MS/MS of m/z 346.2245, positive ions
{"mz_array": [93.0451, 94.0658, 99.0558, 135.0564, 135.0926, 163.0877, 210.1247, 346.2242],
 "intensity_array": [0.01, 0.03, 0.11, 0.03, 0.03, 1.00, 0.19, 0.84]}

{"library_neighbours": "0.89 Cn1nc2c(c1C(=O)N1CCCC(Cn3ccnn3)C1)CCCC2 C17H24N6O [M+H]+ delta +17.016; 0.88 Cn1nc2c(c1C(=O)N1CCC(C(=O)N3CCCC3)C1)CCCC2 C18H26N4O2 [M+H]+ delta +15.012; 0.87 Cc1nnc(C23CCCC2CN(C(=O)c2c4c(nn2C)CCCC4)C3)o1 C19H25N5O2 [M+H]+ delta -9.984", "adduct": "[M+H]+", "neutral_mass": "345.2165", "candidate_formulas": "C13H30F3N5S (-0.5 ppm), C18H27N5O2 (+2.2 ppm), C13H28ClN9 (+4.6 ppm), C15H31N5O2S (-7.6 ppm), C18H32FNO2S (+10.0 ppm); 19 CHNOPSFCl formulas within 10 ppm", "formula": "C18H27N5O2", "fragments": "210.1247 C10H16N3O2+; 163.0877 C9H11N2O+; 99.0558 C4H7N2O+", "smiles": "Cn1nc2c(c1C(=O)N1CCC(CN3CCNC3=O)CC1)CCCC2", "instrument": "Bruker timsTOF Pro 2", "collision_energy": "stepped 20/40/60 eV", "ccs": "180.9"}
